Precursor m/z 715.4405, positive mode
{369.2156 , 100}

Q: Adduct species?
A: [2M+Na]+
Q: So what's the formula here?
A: C20H30N2O3
Q: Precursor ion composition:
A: C40H60N4NaO6+
Q: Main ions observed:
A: 369.2156 C20H30N2NaO3+
Q: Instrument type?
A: Bruker timsTOF Pro 2
Q: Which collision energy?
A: 60 eV
Q: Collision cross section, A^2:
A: 265.8
